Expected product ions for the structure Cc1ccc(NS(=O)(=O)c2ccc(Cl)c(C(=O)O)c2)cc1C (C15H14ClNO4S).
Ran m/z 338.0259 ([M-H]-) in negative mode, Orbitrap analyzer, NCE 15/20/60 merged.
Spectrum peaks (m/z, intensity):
(119.0734 0.04) (120.0812 0.03)
(144.0810 0.10) (154.9800 0.02)
(194.0965 0.03) (258.0583 1.00)
(294.0352 0.20) (338.0249 0.05)
